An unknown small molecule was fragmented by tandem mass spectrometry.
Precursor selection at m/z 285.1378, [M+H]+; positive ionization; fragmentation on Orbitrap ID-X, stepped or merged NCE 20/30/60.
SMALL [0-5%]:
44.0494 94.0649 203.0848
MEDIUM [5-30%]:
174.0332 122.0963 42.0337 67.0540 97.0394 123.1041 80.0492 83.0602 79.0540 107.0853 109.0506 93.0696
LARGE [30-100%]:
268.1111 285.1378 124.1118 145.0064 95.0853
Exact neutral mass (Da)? 284.1307. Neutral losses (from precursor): H3N (ammonia) to 268.1111. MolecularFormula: C12H20N4O2S. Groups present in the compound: primary amine, sulfonamide, pyrrolidine, pyrazole. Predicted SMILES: c1(S(=O)(=O)N2CC3CCCC(N)C3C2)cn[nH]c1C.
